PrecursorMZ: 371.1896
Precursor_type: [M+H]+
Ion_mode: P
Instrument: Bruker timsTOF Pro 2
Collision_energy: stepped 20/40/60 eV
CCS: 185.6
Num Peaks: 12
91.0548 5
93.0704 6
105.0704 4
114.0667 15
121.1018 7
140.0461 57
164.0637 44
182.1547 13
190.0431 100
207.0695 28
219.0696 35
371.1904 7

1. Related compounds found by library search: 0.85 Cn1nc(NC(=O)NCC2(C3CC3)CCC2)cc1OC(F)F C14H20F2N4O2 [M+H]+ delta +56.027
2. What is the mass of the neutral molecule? 370.1816
3. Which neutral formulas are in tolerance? C20H26N4OS (-1.1 ppm), C17H24F2N4O3 (+1.8 ppm), C11H26N6O8 (+3.0 ppm), C19H31ClN2OS (-6.0 ppm), C15H26N6O3S (+9.8 ppm); 63 CHNOPSFCl formulas within 10 ppm
4. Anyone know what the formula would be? C17H24F2N4O3
5. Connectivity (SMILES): Cn1nc(NC(=O)N2CC3(CCC3)C2C2CCOCC2)cc1OC(F)F
6. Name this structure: N-[5-(difluoromethoxy)-1-methyl-1H-pyrazol-3-yl]-1-(oxan-4-yl)-2-azaspiro[3.3]heptane-2-carboxamide
